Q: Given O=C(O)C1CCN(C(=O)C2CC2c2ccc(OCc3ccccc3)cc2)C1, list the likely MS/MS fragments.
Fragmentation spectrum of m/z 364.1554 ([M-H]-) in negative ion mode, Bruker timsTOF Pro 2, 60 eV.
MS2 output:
medium [5-30%] | 114.0563
strong [above 30% of base peak] | 117.0350,119.0510,131.0503,132.0585,174.0567,174.0936
